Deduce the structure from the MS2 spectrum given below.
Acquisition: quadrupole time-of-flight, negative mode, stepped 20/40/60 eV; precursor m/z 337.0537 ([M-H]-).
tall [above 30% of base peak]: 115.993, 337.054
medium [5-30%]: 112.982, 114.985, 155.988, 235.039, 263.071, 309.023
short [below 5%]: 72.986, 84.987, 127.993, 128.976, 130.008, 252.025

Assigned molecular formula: C14H15ClN4O2S. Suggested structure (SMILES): O=C(CSc1n[nH]c(=O)[nH]1)NC1(c2ccc(Cl)cc2)CCC1. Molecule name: N-[1-(4-chlorophenyl)cyclobutyl]-2-[(5-oxo-4,5-dihydro-1H-1,2,4-triazol-3-yl)sulfanyl]acetamide.
